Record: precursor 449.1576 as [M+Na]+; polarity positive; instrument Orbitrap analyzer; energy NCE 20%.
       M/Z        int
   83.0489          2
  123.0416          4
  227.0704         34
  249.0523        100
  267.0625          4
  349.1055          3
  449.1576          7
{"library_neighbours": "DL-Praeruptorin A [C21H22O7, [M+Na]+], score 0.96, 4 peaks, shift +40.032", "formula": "C24H26O7", "fragments": "249.0523 C14H10NaO3+, 227.0704 C14H11O3+, 123.0416 C5H8NaO2+", "class": "Phenylpropanoids and polyketides > Coumarins and derivatives > Furanocoumarins", "groups": "ester, benzene ring", "smiles": "CC=C(C)C(=O)OC1c2c(ccc3ccc(=O)oc23)OC1C(C)(C)OC(=O)C=C(C)C", "name": "3'-Angeloyloxy-4'-senecioyloxy-2',3'-dihydrooroselol"}
